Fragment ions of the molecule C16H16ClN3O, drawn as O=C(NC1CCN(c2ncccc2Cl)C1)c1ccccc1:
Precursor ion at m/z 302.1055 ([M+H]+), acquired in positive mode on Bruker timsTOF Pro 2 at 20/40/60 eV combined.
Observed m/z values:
'302.1061' '100' C16H17ClN3O+
'105.0346' '54' C7H5O+
'77.0395' '26' C6H5+
'141.0221' '24' C6H6ClN2+
'181.0535' '23' C9H10ClN2+
'111.9956' '11' C5H3ClN+
'199.0638' '7'
'166.0300' '4'
'174.0921' '4' C11H12NO+
'129.0221' '3' C5H6ClN2+
CCS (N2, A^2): 166.8
